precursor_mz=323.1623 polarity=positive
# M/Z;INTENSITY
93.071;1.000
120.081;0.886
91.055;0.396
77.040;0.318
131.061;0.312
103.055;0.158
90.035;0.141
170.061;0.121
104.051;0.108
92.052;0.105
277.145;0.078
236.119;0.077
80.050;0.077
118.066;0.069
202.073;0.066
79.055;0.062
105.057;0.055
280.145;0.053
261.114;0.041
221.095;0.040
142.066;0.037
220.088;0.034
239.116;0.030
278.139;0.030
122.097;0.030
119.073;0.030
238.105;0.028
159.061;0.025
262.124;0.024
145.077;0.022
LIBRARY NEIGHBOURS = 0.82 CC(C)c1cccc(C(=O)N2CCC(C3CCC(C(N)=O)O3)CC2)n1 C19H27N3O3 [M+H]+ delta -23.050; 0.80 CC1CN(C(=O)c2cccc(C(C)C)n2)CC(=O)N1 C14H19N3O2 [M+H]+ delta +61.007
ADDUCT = [M+H]+
CANDIDATE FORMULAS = C16H31ClS2 (-1.7 ppm), C17H18N6O (+2.5 ppm), C16H25F3OS (-8.7 ppm), C19H27ClS (+8.8 ppm); 39 CHNOPSFCl formulas within 10 ppm
FORMULA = C17H18N6O
GROUPS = amide, benzene ring, pyridine
SMILES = Cc1nnnn1-c1cccc(NC(=O)c2cccc(C(C)C)n2)c1
NAME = N-[3-(5-methyl-1H-1,2,3,4-tetrazol-1-yl)phenyl]-6-(propan-2-yl)pyridine-2-carboxamide
INSTRUMENT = Bruker timsTOF Pro 2
COLLISION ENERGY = 40 eV
CCS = 187.9
